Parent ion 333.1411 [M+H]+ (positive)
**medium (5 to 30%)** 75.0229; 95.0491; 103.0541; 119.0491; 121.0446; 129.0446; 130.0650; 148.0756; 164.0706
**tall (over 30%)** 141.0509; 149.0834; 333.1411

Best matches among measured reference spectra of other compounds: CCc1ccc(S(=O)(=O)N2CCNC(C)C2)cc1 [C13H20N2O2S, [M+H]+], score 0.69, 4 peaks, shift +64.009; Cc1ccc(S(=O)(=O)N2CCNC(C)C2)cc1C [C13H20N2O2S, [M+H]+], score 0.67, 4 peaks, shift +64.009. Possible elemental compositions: C9H20F3N6O2P (+0.2 ppm), C18H18F2N2O2 (+0.6 ppm), C13H24N4O2S2 (-0.7 ppm), C8H25ClN8S2 (+1.8 ppm), C21H20N2S (-2.7 ppm); 32 CHNOPSFCl formulas within 5 ppm. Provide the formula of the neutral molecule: C18H18F2N2O2. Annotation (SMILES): O=C(NCCc1cccc(F)c1F)c1cc(=O)[nH]c2c1CCCC2. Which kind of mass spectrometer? Orbitrap ID-X, MSn scans merged into one pseudo-MS2. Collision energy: merged NCE 20/40/60.
